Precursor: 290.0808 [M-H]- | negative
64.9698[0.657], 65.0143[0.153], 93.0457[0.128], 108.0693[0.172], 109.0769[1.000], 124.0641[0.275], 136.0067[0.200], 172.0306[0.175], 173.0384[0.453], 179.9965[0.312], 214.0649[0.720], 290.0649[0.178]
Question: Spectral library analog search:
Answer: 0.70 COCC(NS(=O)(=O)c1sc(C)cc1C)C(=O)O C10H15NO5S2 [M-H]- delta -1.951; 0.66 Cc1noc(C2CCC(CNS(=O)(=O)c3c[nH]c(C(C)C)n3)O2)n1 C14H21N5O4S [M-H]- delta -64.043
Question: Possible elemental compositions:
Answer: C13H22ClNS2 (-0.5 ppm), C8H19FNO7P (-0.8 ppm), C12H18ClNO5 (+2.5 ppm), C10H17N3O5S (-2.8 ppm), C6H13F4N7S (-2.9 ppm); 23 CHNOPSFCl formulas within 5 ppm
Question: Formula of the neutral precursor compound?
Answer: C10H17N3O5S
Question: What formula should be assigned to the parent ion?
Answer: C10H16N3O5S-
Question: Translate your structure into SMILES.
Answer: S(=O)(=O)(NC(COC)C(=O)O)c1cnc(C(C)C)[nH]1
Question: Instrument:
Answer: Orbitrap ID-X
Question: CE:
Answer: merged NCE 20/30/60
